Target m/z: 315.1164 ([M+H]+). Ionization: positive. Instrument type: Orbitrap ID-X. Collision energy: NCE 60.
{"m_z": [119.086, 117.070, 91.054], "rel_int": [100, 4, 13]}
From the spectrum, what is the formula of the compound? C17H18N2O2S. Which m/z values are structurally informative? 91.054 = benzyl/tropylium. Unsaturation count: 10. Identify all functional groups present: amide, thioether, benzene ring, furan. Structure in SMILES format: N1(C(=O)c2ccco2)CCN=C1SCc1cc(C)ccc1C.
